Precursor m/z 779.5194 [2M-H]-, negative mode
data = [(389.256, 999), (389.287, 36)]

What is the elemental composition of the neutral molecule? C21H34N4O3. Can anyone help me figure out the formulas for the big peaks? 389.256 C21H33N4O3-. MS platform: Bruker timsTOF Pro 2. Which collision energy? 40 eV. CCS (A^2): 287.1.
